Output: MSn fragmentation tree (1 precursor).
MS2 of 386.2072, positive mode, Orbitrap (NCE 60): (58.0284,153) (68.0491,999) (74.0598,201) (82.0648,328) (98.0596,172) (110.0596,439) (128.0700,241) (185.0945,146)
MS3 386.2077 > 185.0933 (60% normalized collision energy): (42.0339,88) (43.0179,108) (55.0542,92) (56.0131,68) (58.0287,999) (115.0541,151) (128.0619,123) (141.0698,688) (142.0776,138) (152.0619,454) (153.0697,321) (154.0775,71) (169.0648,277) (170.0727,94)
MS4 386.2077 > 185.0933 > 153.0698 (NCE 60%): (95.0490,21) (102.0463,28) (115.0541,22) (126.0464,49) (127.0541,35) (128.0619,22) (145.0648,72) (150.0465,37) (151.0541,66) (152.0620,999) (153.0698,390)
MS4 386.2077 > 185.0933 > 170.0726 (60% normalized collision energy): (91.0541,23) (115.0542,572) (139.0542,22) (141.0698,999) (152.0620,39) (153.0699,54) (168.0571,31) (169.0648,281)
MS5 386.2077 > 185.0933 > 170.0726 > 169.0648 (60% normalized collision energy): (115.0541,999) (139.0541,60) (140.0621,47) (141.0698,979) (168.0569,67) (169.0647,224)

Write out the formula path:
C21H28N3O4+ -(C13H15NO)-> C8H13N2O3+
1. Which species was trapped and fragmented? [M+H]+
2. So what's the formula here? C21H27N3O4
3. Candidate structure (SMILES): CNC(=O)CC1CN(C(=O)NCCc2ccc(OC)c3ccccc23)CC1O
